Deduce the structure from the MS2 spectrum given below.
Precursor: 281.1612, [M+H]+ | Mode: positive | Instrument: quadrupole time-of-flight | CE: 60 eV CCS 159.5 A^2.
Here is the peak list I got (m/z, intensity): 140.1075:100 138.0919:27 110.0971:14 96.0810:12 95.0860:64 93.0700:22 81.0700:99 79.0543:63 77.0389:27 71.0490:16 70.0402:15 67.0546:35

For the [M+H]+ case the neutral comes to 281.1612 - 1.0073 = 280.1539 Da.
Accurate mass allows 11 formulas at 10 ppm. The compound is C13H20N4O3 (+1.4 ppm, 6 rings plus double bonds).
Annotated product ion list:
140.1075 C8H14NO+, loss of C5H7N3O2
95.0860 C7H11+, loss of C6H10N4O3
81.0700 C6H9+, loss of C7H12N4O3
79.0543 C6H7+, loss of C7H14N4O3
67.0546 C5H7+, loss of C8H14N4O3
What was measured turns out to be O=C(O)CCC1CCCCN1C(=O)CCn1cncn1, i.e. C13H20N4O3.
